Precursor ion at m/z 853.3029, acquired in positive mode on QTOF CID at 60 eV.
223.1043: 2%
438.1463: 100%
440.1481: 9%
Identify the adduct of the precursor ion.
[2M+Na]+
What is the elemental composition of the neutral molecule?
C21H25N3O4S
SMILES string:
Cc1ccc(-c2nc(CC(=O)N(C)CC(=O)N3CCC(C(=O)O)CC3)cs2)cc1
